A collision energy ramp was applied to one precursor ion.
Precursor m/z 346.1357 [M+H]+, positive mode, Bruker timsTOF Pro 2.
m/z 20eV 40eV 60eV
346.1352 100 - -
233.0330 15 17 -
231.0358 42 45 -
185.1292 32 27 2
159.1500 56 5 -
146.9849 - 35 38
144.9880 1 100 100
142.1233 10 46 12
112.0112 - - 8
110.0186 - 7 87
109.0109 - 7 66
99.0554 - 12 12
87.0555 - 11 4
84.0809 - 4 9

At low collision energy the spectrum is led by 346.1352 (C15H25ClN3O2S+); at high energy, 144.9880 (C6H6ClS+) takes over.
{"fragments": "231.0358 C9H12ClN2OS+, 185.1292 C9H17N2O2+, 159.1500 C8H19N2O+, 144.9880 C6H6ClS+, 142.1233 C8H16NO+, 110.0186 C6H6S+, 109.0109 C6H5S+, 99.0554 C4H7N2O+", "formula": "C15H24ClN3O2S", "smiles": "CC1CN(CCNC(=O)NCCc2ccc(Cl)s2)CC(C)O1"}
